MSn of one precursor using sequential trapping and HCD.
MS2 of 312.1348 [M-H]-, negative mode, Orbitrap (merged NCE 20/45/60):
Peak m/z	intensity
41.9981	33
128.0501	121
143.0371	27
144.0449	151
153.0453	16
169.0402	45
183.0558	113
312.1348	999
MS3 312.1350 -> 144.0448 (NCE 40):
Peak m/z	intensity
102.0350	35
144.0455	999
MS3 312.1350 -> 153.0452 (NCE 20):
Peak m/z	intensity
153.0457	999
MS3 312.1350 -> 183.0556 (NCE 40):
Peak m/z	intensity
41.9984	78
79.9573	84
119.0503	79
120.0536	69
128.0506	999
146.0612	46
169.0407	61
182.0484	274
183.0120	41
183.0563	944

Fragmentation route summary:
C17H18N3O3- -(C8H12N2O2)-> C9H6NO-
C17H18N3O3- -(C7H13NO3)-> C10H5N2-
C17H18N3O3- -(C6H11NO2)-> C11H7N2O-
{"formula": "C17H19N3O3", "name": "4-hydroxy-N-[2-(3-methylpyrrolidin-1-yl)-2-oxoethyl]quinoline-3-carboxamide", "smiles": "CC1CCN(C(=O)CNC(=O)c2c[nH]c3ccccc3c2=O)C1"}
